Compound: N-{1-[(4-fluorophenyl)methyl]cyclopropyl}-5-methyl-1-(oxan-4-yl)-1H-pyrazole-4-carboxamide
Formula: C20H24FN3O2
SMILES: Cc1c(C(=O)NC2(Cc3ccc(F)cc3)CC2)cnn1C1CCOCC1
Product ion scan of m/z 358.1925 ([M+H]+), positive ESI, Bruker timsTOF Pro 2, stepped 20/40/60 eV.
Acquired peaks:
s, 30-100%: 109.0406 / 166.1035 [C10H13FN+] / 193.0979 [C10H13N2O2+] / 358.1933 [C20H25FN3O2+]
m, 5-30%: 274.1348 [C15H17FN3O+] / 286.1357 [C16H17FN3O+]
w, 0-5%: 67.0543 [C5H7+] / 83.0610 [C4H7N2+] / 85.0651 [C5H9O+] / 95.0615 / 149.0771 [C10H10F+]
CCS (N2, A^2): 187.6
